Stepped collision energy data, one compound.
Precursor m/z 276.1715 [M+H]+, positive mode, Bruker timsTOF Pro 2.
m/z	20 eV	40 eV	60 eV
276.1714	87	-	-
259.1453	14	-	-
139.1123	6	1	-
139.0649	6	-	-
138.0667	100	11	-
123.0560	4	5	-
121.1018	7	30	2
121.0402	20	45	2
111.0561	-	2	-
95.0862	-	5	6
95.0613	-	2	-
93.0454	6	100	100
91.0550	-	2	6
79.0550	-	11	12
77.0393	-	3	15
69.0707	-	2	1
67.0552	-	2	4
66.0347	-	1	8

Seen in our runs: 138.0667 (C6H8N3O+) tops the low-energy scan, 93.0454 (C5H5N2+) tops the high-energy scan.
1. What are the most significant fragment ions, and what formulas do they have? 259.1453 C15H19N2O2+, 138.0667 C6H8N3O+, 121.1018 C9H13+, 121.0402 C6H5N2O+, 93.0454 C5H5N2+, 79.0550 C6H7+, 77.0393 C6H5+
2. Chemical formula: C15H21N3O2
3. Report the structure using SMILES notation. NC(=O)c1cccc(NC(=O)CCC2CCCCC2)n1
